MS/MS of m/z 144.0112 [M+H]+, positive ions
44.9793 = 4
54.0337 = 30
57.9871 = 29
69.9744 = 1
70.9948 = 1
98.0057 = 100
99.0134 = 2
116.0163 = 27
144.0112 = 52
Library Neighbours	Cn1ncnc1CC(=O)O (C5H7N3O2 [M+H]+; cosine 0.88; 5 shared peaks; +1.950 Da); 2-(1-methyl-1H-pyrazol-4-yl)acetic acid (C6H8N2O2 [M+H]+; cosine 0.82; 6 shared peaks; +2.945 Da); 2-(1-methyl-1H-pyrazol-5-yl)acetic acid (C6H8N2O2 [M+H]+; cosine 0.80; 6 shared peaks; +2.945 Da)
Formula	C5H5NO2S
Fragments	116.0163 C4H6NOS+; 98.0057 C4H4NS+
Groups	carboxylic acid, thiazole
Smiles	O=C(O)Cc1nccs1
Instrument	Orbitrap ID-X, MSn scans merged into one pseudo-MS2
Collision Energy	merged NCE 20/30/40/60
